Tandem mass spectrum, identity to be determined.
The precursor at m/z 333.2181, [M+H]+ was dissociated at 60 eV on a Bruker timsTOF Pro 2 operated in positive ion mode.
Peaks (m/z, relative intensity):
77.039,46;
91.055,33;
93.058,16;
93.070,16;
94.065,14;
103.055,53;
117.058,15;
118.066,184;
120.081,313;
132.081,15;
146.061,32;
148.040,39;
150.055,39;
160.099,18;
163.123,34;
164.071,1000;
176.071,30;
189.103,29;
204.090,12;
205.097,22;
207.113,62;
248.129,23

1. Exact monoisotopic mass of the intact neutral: 332.2100
2. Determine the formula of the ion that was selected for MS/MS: C19H29N2O3+
3. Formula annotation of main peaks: 207.113 C11H15N2O2+, 164.071 C9H10NO2+, 150.055 C8H8NO2+, 148.040 C8H6NO2+, 120.081 C8H10N+, 118.066 C8H8N+, 103.055 C8H7+, 77.039 C6H5+
4. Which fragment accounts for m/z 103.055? C8H7+
5. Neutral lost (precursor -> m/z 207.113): C8H14O
6. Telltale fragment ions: 77.039 = phenyl
7. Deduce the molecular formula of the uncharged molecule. C19H28N2O3
8. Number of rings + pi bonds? 7
9. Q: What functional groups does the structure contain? ester; tertiary amine; aniline nitrogen; benzene ring; piperazine
10. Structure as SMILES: CC(C)N1CCN(c2ccc(C(=O)OC3CCOCC3)cc2)CC1
